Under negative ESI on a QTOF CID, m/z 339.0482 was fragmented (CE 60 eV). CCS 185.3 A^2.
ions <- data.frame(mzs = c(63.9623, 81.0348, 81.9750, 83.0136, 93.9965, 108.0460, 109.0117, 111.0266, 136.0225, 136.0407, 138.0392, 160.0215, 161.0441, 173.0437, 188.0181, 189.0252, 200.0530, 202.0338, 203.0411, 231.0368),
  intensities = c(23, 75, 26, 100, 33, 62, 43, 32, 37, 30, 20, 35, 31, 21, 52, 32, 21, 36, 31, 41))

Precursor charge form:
[M-H]-
Monoisotopic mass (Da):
340.0551
Precursor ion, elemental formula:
C14H15N2O4S2-
Main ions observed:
188.0181 C10H6NOS-, 108.0460 C6H6NO-, 81.0348 C5H5O-
Propose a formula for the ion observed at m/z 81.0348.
C5H5O-
If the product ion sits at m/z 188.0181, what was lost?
C4H9NO3S
Chemical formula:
C14H16N2O4S2
In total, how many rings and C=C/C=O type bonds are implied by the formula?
8
Groups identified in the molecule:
amide; sulfonamide; furan; thiophene
Substance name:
N,5-dimethyl-4-{4H,5H,6H,7H-thieno[3,2-c]pyridine-5-carbonyl}furan-2-sulfonamide
Inferred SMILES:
CNS(=O)(=O)c1cc(C(=O)N2CCc3sccc3C2)c(C)o1
